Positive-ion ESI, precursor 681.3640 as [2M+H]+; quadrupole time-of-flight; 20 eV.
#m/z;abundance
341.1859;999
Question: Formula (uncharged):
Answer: C20H24N2O3
Question: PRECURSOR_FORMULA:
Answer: C40H49N4O6+
Question: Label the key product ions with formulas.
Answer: 341.1859 C20H25N2O3+
Question: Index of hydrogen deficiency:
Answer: 10
